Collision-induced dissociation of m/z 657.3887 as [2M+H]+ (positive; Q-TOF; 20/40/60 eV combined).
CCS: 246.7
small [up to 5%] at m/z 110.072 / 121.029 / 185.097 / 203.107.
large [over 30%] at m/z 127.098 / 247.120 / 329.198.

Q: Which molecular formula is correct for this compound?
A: C18H24N4O2
Q: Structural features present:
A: amide, benzene ring
Q: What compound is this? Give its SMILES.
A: Cc1nnc(CNC(=O)c2ccccc2OC2CCCCC2)n1C
